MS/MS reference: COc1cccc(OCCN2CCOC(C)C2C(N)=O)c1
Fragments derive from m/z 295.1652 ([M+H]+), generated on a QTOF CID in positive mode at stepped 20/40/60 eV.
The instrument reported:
98.0606 | 5 [C5H8NO+]
99.0684 | 6 [C5H9NO+]
126.0921 | 26 [C7H12NO+]
151.0760 | 3 [C9H11O2+]
171.1136 | 8 [C8H15N2O2+]
250.1445 | 100 [C14H20NO3+]
295.1654 | 15 [C15H23N2O4+]
